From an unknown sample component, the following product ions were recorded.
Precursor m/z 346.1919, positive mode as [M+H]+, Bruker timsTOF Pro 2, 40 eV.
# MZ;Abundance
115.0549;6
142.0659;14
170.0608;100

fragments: 170.0608 C11H8NO+, 142.0659 C10H8N+, 115.0549 C9H7+
formula: C22H23N3O
name: 2-methyl-8-{4-[(pyridin-2-yl)methyl]piperidine-1-carbonyl}quinoline
smiles: Cc1ccc2cccc(C(=O)N3CCC(Cc4ccccn4)CC3)c2n1
